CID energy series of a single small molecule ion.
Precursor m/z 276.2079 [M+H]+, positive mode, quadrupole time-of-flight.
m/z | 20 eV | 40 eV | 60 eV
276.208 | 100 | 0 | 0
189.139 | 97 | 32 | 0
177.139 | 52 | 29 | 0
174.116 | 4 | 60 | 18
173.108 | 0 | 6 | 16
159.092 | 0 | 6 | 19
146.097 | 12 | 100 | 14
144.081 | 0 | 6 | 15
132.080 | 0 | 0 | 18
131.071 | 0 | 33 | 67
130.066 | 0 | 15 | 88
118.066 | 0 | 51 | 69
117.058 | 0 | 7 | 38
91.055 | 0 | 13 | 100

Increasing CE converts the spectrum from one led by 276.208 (C16H26N3O+) to one led by 91.055 (C7H7+).
1. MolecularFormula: C16H25N3O
2. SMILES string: CCCC(=O)NCc1ccccc1N1CCN(C)CC1
